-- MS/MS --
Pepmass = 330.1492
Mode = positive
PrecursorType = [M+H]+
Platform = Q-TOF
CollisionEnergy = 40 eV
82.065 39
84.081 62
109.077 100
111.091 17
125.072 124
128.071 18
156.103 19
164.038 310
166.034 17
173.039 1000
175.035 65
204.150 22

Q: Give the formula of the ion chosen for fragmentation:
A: C14H24N3O4S+
Q: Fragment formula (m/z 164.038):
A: C5H10NO3S+
Q: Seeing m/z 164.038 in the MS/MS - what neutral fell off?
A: C9H14N2O
Q: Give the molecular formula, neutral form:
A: C14H23N3O4S
Q: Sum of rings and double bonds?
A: 5
Q: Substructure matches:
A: ester; sulfonamide; piperidine; pyrazole
Q: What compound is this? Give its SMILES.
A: CCOC(=O)C1CCCN(S(=O)(=O)c2c(C)nn(C)c2C)C1
